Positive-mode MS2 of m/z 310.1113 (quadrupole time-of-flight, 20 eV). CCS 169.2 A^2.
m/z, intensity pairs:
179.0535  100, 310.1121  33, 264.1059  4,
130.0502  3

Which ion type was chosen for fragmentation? [M+H]+. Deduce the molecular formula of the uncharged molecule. C15H19NO4S. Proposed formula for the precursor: C15H20NO4S+. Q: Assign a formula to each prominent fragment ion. 264.1059 C14H18NO2S+, 179.0535 C10H11OS+, 130.0502 C5H8NO3+. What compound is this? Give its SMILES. CC1CCc2c(C(=O)N3CCOC(C(=O)O)C3)csc2C1.
